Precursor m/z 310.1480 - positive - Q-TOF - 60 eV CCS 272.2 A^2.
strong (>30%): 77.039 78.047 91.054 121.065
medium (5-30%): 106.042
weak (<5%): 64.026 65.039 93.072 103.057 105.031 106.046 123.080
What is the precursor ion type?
[M+H]+
Deduce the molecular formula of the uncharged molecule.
C16H23NO3S
Functional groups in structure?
amide; methoxy; thioether; benzene ring
Inferred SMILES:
COc1ccc(OC)c(CN(C(=O)C(C)SC)C2CC2)c1
